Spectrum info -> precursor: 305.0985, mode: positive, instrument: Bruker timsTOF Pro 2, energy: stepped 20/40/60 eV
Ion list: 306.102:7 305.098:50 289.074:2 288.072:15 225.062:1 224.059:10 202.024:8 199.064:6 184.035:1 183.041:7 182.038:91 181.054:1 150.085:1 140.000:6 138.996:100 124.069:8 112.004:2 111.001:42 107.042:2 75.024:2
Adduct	[M+H]+
Formula	C12H15ClF2N4O
Rdbe	6
Smiles	NC(=NCCNC(=O)c1ccc(Cl)cc1)NCC(F)F
